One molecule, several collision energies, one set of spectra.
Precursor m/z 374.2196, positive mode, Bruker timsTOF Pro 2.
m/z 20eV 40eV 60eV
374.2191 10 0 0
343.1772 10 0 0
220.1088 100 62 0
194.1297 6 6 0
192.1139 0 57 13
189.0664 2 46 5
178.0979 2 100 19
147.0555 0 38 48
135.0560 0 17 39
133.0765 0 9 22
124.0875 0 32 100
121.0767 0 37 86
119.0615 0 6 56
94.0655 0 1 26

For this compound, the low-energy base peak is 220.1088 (C11H14N3O2+) and the high-energy base peak is 124.0875 (C6H10N3+).
1. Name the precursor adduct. [M+H]+
2. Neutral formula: C19H27N5O3
3. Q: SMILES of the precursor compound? Cc1noc(C)c1CC(C)NC(=O)C1CCC(=O)N(C)C1c1cnn(C)c1
